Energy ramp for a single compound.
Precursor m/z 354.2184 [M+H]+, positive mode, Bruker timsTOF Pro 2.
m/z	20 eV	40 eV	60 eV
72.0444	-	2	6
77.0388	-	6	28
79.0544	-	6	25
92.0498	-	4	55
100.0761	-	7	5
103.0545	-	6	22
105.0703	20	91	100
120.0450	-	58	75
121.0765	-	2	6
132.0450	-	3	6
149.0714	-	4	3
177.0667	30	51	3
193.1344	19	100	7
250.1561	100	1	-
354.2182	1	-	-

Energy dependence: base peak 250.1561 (C13H20N3O2+) at low CE -> 105.0703 (C8H9+) at high CE.
- Assign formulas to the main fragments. 250.1561 C13H20N3O2+, 193.1344 C11H17N2O+, 177.0667 C9H9N2O2+, 120.0450 C7H6NO+, 105.0703 C8H9+, 103.0545 C8H7+, 92.0498 C6H6N+, 79.0544 C6H7+
- Write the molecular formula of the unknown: C21H27N3O2
- Putative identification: N,N-diethyl-3-{2-[(1-phenylethyl)amino]acetamido}benzamide
- Write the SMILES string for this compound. N(CC)(CC)C(=O)c1cccc(NC(=O)CNC(C)c2ccccc2)c1
